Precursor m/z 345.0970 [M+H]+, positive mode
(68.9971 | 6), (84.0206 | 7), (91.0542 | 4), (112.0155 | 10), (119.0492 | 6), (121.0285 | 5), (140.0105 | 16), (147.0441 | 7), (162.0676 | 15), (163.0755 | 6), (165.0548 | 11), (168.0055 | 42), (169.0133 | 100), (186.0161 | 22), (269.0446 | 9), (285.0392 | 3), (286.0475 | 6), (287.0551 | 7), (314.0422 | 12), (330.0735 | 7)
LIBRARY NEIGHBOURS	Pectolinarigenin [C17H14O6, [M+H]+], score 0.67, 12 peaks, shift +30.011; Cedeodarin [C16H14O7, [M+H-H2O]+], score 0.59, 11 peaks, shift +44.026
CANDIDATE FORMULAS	C18H16O7 (+0.4 ppm), C9H18F2N6O2S2 (-1.0 ppm), C12H22Cl2N2O5 (-2.5 ppm), C10H14FN8O3P (-3.9 ppm); 49 CHNOPSFCl formulas within 5 ppm
FORMULA	C18H16O7
NEUTRAL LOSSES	CH3 (a methyl radical) to 330.0735
CLASS	O-methylated flavonoids
NP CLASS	Shikimates and Phenylpropanoids > Flavonoids
SMILES	COc1ccc(-c2cc(=O)c3c(O)c(OC)c(O)cc3o2)cc1OC
NAME	Eupatilin
REPORTED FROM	Chrysanthemum indicum, Artemisia argyi, Centaurea cuneifolia, Artemisia ludoviciana and 37 more
INSTRUMENT	Orbitrap ID-X
COLLISION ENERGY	NCE 60%
